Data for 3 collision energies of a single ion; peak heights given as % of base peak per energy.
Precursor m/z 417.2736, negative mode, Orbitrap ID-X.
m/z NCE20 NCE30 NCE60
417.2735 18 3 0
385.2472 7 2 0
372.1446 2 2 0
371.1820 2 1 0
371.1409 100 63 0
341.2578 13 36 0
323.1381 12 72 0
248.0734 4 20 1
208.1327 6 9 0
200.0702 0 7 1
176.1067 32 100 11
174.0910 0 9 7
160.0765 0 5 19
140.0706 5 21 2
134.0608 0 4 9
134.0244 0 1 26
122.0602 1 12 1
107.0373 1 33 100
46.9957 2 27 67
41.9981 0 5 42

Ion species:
[M-H]-
Determine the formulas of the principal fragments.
341.2578 C22H33N2O-; 176.1067 C11H14NO-; 160.0765 C10H10NO-; 140.0706 C7H10NO2-; 122.0602 C7H8NO-; 41.9981 CNO-
Formula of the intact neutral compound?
C24H38N2O4
Best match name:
methyl N-((4-tert-butylphenyl)carbonyl)leucylleucinate
Report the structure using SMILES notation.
COC(=O)C(CC(C)C)NC(=O)C(CC(C)C)NC(=O)c1ccc(C(C)(C)C)cc1
